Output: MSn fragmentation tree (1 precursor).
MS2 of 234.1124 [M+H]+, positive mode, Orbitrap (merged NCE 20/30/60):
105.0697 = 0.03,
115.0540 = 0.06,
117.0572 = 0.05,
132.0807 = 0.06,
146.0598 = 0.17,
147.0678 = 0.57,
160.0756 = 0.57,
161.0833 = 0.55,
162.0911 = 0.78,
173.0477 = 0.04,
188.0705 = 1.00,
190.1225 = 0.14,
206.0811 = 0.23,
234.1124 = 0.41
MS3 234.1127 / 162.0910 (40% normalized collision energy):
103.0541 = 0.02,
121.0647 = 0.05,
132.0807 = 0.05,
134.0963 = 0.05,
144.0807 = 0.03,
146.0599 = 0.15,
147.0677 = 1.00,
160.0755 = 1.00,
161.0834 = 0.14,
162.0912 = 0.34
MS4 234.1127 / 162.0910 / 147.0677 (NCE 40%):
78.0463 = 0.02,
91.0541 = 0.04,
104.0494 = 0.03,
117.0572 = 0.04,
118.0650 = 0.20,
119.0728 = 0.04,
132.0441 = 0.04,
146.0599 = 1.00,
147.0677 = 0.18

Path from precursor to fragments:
C13H16NO3+, minus C3H4O2 gives C10H12NO+, minus CH3 gives C9H9NO+
Formula	C13H15NO3
Smiles	n1(C)c(C)c(C(=O)OCC)c2cc(O)ccc21
Name	Mecarbinate
